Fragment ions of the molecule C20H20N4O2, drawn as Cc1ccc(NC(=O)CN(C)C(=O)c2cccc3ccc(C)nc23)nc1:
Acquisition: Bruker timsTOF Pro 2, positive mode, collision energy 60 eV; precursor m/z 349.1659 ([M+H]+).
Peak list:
tall: 170.061 [C11H8NO+],142.066 [C10H8N+],115.055
medium: 140.050 [C10H6N+]
short: 260.118,141.057 [C10H7N+],92.050 [C6H6N+],89.039
